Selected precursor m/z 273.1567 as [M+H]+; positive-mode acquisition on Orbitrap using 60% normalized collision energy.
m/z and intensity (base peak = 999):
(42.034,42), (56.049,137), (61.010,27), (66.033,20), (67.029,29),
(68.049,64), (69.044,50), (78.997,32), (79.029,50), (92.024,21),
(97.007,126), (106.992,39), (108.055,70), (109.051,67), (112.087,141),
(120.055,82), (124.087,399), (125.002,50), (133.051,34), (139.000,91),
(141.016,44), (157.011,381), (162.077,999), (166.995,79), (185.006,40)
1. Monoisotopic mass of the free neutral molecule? 272.1498
2. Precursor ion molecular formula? C12H17N8+
3. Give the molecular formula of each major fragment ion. 162.077 C7H8N5+, 124.087 C6H10N3+, 120.055 C6H6N3+, 112.087 C5H10N3+, 108.055 C5H6N3+
4. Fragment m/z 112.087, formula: C5H10N3+
5. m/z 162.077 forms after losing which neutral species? C5H9N3
6. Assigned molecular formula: C12H16N8
7. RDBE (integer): 9
8. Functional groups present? aniline nitrogen; pyrimidine
9. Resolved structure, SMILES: Cc1cc(NCCc2nnc(C)n2C)n2ncnc2n1
